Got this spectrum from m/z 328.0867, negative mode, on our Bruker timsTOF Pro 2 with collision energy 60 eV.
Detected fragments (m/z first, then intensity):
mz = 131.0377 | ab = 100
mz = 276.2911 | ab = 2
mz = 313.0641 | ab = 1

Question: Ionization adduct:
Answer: [M-H]-
Question: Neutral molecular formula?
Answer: C17H16ClN3O2
Question: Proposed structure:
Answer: COc1ccc2[nH]c(C(=O)NC(C)c3ccc(Cl)cn3)cc2c1
